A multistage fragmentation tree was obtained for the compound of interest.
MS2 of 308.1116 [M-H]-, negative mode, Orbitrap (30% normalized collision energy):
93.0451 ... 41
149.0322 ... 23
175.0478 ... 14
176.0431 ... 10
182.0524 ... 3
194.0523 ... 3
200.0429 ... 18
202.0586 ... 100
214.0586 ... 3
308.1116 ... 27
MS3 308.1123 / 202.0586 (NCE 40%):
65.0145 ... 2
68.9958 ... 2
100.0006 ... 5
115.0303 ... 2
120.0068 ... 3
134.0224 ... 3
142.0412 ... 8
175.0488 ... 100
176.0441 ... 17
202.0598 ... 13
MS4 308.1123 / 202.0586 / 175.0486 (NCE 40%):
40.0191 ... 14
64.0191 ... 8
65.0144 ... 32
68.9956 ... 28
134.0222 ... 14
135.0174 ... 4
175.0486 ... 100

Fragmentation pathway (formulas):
C14H13F3N5-, minus C6H6N2 gives C8H7F3N3-, minus CHN gives C7H6F3N2-
Q: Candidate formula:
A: C14H14F3N5
Q: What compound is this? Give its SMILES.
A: Cc1nc(NC2CN(c3ccccn3)C2)cc(C(F)(F)F)n1
Q: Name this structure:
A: 2-methyl-N-[1-(pyridin-2-yl)azetidin-3-yl]-6-(trifluoromethyl)pyrimidin-4-amine
